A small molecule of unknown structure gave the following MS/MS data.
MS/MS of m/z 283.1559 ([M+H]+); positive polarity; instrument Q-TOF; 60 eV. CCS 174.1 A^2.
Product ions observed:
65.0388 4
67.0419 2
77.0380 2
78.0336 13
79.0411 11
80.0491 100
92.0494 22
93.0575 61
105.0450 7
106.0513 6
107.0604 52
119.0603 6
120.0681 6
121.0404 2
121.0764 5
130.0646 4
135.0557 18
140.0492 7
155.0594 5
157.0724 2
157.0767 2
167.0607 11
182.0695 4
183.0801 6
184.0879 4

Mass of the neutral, [M+H]+ basis: 283.1559 - 1.0073 = 282.1486 Da
At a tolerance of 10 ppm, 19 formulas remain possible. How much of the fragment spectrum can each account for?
C16H18N4O +2.0 ppm, 99%
C13H19FN4O2 -2.1 ppm, 91%
C14H23N2O2P -3.9 ppm, 90%
C15H23ClN2O -4.5 ppm, 89%
C9H15FN10 +7.5 ppm, 94%
Fragment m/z 121.0404 (C6H5N2O+) is derivable from C16H18N4O only; C9H15FN10 lacks the atoms for it.
The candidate C16H18N4O wins on explained fragment intensity; error +2.0 ppm, RDBE 10.
Key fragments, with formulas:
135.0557 C7H7N2O+, loss of C9H12N2
107.0604 C6H7N2+, loss of C10H12N2O
93.0575 C6H7N+, loss of C10H12N3O
92.0494 C6H6N+, loss of C10H13N3O
80.0491 C5H6N+, loss of C11H13N3O
Pretty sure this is C=CCNC(=O)c1ccc(N(C)Cc2ccncc2)nc1 - formula checks out as C16H18N4O.
